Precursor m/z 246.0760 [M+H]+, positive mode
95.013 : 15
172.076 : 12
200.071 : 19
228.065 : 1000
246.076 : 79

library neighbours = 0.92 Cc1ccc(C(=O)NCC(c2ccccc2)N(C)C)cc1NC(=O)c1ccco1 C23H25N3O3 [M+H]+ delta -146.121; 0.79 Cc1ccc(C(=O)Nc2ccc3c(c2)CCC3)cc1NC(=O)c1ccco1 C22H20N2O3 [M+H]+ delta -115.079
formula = C13H11NO4
precursor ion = C13H12NO4+
fragments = 228.065 C13H10NO3+
smiles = Cc1ccc(C(=O)O)cc1NC(=O)c1ccco1
instrument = Orbitrap ID-X
collision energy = 20% (normalized)
